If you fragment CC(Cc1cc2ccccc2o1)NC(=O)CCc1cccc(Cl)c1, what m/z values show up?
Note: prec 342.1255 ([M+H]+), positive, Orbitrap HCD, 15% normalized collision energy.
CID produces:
159.080 ... 1000 "C11H11O+" / 184.053 ... 823 "C9H11ClNO+" / 210.068 ... 219 "C11H13ClNO+" / 342.125 ... 202 "C20H21ClNO2+" / 44.049 ... 150 "C2H6N+" / 167.026 ... 45 "C9H8ClO+" / 176.107 ... 22 "C11H14NO+"
